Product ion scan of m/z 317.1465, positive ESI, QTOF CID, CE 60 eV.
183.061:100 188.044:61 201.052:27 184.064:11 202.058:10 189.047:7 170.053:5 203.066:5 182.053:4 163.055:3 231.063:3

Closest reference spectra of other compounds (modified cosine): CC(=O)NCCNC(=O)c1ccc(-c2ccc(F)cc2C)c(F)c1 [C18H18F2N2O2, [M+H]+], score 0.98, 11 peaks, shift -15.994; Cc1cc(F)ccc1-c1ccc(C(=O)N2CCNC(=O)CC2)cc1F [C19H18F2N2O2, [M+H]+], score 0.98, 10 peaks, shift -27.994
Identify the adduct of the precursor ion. [M+H]+
Neutral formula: C18H18F2N2O
Precursor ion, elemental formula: C18H19F2N2O+
Report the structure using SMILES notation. Cc1cc(F)ccc1-c1ccc(C(=O)N2CCC(N)C2)cc1F
